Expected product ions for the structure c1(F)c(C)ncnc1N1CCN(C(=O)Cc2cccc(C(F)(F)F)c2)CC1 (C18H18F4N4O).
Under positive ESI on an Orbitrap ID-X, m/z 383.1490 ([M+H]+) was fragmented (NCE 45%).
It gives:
	70.0650 | 0.10 [C4H8N+]
	71.0603 | 0.25
	85.0759 | 0.02 [C4H9N2+]
	127.0666 | 0.04
	128.0618 | 0.15 [C5H7FN3+]
	141.0511 | 0.02 [C8H7F2+]
	154.0775 | 0.52 [C7H9FN3+]
	159.0417 | 0.10 [C8H6F3+]
	177.1137 | 0.06 [C9H13N4+]
	185.0574 | 0.05
	195.1042 | 0.26 [C9H12FN4+]
	197.1198 | 0.60 [C9H14FN4+]
	236.0885 | 0.05 [C13H12F2NO+]
	256.0947 | 1.00 [C13H13F3NO+]
	363.1431 | 0.09 [C18H18F3N4O+]
	383.1492 | 0.32 [C18H19F4N4O+]
